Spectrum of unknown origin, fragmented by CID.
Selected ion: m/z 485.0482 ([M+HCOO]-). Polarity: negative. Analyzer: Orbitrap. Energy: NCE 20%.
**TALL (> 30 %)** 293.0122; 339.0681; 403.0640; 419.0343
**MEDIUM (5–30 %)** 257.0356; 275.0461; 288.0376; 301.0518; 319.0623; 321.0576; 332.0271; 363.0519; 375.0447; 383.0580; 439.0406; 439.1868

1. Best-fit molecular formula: C18H12ClF3N4O4
2. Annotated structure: Nc1nc(-n2cc(C(=O)O)c(=O)c3cc(F)c(N4CC(O)C4)c(Cl)c32)c(F)cc1F
3. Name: Delafloxacin
